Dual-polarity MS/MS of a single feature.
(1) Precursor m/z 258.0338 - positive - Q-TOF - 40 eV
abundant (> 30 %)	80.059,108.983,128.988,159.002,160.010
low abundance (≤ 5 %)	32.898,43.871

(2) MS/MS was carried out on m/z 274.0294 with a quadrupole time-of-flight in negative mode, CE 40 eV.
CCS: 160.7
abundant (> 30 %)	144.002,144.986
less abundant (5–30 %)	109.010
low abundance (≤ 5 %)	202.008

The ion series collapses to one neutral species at 275.0371 from 258.0338 as [M+H-H2O]+; 275.0367 from 274.0294 as [M-H]-.
From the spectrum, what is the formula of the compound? C11H11ClFNO4. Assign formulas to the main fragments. from the [M+H-H2O]+ precursor, 160.010 C7H6ClFO+, 159.002 C7H5ClFO+, 108.983 C6H2Cl+. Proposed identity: 3-[2-(3-chloro-4-fluorophenoxy)acetamido]propanoic acid. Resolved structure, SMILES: O=C(O)CCNC(=O)COc1ccc(F)c(Cl)c1.
